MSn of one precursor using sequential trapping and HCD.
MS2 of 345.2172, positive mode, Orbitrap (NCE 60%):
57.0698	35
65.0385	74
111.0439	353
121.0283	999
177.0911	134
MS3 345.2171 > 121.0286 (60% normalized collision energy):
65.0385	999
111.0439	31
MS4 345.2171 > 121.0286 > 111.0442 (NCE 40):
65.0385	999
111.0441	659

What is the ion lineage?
C20H29N2O3+ -(C13H24N2O)-> C7H5O2+
Give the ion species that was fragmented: [M+H]+
Best-fit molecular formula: C20H28N2O3
Suggested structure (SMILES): CC(C)COc1cccc(C(=O)N2CCCCC2C2CNC(=O)C2)c1
